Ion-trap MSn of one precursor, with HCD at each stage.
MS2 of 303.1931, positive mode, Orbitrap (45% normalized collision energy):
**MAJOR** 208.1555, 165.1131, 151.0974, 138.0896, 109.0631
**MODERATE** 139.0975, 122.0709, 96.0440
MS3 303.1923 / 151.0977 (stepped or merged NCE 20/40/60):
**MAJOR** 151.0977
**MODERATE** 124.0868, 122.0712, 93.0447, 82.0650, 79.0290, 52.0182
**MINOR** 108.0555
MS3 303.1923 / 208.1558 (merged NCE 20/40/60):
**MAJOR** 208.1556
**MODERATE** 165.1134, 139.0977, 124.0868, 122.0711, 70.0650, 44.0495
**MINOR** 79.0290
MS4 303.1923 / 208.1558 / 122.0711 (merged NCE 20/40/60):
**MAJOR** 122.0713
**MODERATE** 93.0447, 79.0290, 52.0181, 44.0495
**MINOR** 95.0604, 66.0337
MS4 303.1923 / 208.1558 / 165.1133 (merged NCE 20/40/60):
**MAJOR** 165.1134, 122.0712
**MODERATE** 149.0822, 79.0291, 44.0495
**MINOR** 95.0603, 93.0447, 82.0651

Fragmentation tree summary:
C15H23N6O+, minus C8H12N2O gives C7H11N4+
C15H23N6O+, minus C5H5NO gives C10H18N5+, minus C4H10N2 gives C6H8N3+
C15H23N6O+, minus C5H5NO gives C10H18N5+, minus C2H5N gives C8H13N4+
ADDUCT: [M+H]+
FORMULA: C15H22N6O
SMILES: Cc1oncc1CN1CCN(c2ccc(N(C)C)nn2)CC1
NAME: N,N-dimethyl-6-{4-[(5-methyl-1,2-oxazol-4-yl)methyl]piperazin-1-yl}pyridazin-3-amine
